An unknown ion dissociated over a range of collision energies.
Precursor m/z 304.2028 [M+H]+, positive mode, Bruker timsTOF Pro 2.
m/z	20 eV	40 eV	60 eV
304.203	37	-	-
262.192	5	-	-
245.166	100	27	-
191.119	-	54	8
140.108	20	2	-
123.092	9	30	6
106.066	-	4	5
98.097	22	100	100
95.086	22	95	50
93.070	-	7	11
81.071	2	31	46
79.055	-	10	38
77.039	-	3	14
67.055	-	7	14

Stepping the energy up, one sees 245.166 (C15H21N2O+) lose its lead to 98.097 (C6H12N+).
1. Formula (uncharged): C17H25N3O2
2. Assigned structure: CC(=O)NC1(c2noc(C3(C)CC=CCC3)n2)CCCCC1
3. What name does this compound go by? N-{1-[5-(1-methylcyclohex-3-en-1-yl)-1,2,4-oxadiazol-3-yl]cyclohexyl}acetamide
